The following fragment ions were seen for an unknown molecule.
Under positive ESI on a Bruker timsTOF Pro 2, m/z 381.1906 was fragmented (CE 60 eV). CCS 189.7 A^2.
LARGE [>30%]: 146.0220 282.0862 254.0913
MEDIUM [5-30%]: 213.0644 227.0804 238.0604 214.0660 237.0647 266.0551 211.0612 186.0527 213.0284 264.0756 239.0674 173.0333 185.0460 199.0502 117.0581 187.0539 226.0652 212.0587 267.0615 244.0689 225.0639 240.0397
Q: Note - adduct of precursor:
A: [M+H]+
Q: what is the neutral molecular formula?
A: C19H23F3N4O
Q: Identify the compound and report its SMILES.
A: CC(C)c1c(C(=O)N2CCCCC2C)cnn1-c1ccc(C(F)(F)F)cn1
